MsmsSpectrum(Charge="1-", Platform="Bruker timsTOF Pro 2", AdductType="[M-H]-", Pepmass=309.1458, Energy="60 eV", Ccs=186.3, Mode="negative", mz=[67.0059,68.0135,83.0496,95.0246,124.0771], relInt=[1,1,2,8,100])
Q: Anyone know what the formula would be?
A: C15H22N2O5
Q: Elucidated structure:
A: CC(C)(C)c1cc(C(=O)NC(C(=O)O)C2CCCOC2)no1
